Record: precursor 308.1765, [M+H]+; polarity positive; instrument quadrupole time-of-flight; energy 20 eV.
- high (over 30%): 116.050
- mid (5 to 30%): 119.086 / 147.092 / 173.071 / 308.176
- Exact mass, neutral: 307.1685
- Possible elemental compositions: C16H22FN3O2 (-1.2 ppm), C11H23ClFN7 (+1.5 ppm), C19H21N3O (+2.5 ppm), C9H19F2N9O (+3.8 ppm), C14H27FNO3P (-6.6 ppm); 16 CHNOPSFCl formulas within 10 ppm
- Molecular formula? C19H21N3O
- Output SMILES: Cc1cccc(CCNC(=O)N(C)Cc2cccc(C#N)c2)c1
